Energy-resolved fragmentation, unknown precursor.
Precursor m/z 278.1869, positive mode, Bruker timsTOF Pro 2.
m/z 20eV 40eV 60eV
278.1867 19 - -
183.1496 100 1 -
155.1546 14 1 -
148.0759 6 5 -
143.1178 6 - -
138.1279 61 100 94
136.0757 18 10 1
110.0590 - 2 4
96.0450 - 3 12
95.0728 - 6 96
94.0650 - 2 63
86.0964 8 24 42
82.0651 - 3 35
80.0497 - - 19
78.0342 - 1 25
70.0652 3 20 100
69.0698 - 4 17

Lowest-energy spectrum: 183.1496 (C10H19N2O+) on top. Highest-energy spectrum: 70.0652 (C4H8N+) on top.
adduct: [M+H]+
fragments: 183.1496 C10H19N2O+, 155.1546 C9H19N2+, 138.1279 C9H16N+, 136.0757 C8H10NO+, 96.0450 C5H6NO+, 95.0728 C6H9N+, 94.0650 C6H8N+, 86.0964 C5H12N+
formula: C15H23N3O2
smiles: CCCCC(C(N)=O)N1CCC(Oc2ccccn2)C1
name: 2-[3-(pyridin-2-yloxy)pyrrolidin-1-yl]hexanamide
